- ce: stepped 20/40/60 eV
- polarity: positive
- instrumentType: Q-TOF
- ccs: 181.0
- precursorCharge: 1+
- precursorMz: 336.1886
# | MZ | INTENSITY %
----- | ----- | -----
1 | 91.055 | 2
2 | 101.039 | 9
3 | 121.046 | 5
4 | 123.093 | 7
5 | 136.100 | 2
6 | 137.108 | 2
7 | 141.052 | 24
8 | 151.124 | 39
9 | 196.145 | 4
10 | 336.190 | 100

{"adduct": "[M+H]+", "formula": "C18H23F2N3O", "smiles": "CCc1nn(C)c(CC)c1CC(=O)NC(C)c1cccc(F)c1F"}
